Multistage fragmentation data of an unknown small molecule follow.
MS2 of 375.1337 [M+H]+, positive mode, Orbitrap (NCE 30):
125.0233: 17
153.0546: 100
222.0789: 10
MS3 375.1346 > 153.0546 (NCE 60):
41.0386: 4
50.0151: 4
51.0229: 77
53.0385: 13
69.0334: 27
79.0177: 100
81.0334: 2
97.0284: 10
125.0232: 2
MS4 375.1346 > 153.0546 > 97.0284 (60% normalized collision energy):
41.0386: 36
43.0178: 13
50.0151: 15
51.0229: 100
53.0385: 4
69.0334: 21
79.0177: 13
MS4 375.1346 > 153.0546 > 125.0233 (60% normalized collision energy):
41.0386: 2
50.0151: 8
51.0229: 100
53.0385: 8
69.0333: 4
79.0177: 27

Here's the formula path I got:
C22H19N2O4+ -(C14H10N2O)-> C8H9O3+ -(C3H4O)-> C5H5O2+
C22H19N2O4+ -(C14H10N2O)-> C8H9O3+ -(C2H4)-> C6H5O3+
formula	C22H18N2O4
smiles	CCOC(=O)c1ccc(COc2ccc(-c3cnc4ccccc4n3)cc2)o1
